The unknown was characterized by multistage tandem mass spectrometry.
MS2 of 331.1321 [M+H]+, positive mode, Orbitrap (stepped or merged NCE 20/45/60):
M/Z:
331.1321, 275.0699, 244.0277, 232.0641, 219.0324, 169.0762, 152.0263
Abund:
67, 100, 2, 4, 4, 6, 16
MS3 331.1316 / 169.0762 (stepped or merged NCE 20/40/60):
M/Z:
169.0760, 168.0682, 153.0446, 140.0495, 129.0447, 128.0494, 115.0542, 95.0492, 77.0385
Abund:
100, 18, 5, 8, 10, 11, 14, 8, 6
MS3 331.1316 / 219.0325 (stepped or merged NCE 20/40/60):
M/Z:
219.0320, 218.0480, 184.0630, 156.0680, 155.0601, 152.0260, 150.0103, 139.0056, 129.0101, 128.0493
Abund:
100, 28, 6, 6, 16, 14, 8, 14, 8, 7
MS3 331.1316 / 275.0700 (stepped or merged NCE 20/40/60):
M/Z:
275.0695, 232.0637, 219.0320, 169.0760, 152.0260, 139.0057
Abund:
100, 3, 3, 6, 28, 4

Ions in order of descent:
C17H20ClN4O+, minus C4H8 gives C13H12ClN4O+
- Best-fit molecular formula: C17H19ClN4O
- Translate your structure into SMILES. CCCCOc1nnc(C)c2c(C)n(-c3ccccc3Cl)nc12
